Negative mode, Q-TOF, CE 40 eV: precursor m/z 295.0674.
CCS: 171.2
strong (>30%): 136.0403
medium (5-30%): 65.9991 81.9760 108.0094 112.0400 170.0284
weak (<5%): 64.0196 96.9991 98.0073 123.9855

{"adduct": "[M-H]-", "formula": "C12H13FN4O2S", "groups": "ester; aniline nitrogen; thiazole; pyrimidine; aryl fluoride", "smiles": "CCOC(=O)c1nc(CNc2cc(F)ncn2)sc1C"}
